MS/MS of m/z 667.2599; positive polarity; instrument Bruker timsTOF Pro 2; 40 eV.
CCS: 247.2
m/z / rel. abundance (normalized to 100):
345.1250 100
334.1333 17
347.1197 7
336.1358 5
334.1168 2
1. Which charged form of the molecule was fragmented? [2M+Na]+
2. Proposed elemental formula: C16H22N2O3S
3. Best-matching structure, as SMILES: CC(NC(=O)CCSc1ccccc1)C(=O)N1CCOCC1
4. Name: N-[1-(morpholin-4-yl)-1-oxopropan-2-yl]-3-(phenylsulfanyl)propanamide
